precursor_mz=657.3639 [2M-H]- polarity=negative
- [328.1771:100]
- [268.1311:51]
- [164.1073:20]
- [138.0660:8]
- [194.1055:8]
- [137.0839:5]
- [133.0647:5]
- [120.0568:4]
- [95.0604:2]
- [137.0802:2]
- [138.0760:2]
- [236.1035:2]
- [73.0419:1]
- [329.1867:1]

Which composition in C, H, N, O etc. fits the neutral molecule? C17H23N5O2
What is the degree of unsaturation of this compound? 9
Enter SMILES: CC(Cc1ccc(O)cc1)N(C)C(=O)NC1CCCn2ncnc21
Instrument: Bruker timsTOF Pro 2
CE: 20/40/60 eV combined
Collision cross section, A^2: 255.6
